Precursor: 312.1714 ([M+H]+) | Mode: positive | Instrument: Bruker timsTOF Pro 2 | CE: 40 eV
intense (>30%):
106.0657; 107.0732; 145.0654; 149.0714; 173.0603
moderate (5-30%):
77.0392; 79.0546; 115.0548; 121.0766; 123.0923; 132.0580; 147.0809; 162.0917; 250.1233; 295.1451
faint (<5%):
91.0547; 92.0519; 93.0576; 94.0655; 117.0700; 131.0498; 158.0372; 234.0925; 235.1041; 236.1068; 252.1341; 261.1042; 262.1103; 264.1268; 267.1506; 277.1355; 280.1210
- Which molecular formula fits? C18H21N3O2
- Calculated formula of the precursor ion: C18H22N3O2+
- Structure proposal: O(C)c1cccc2c1CCC2(N)C(=O)NCc1ccc(C)nc1
- Compound: 1-amino-4-methoxy-N-[(6-methylpyridin-3-yl)methyl]-2,3-dihydro-1H-indene-1-carboxamide
